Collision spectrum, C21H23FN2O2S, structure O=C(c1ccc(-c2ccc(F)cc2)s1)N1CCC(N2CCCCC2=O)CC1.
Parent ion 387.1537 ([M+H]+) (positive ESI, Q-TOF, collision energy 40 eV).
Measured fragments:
peak_mz	133.0453	138.0919	177.0178	205.0125	207.0091	209.1293
I	5.9	2.2	2.3	100.0	5.3	3.9
annotation	-	-	C10H6FS+	C11H6FOS+	-	C11H17N2O2+
CCS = 194.8
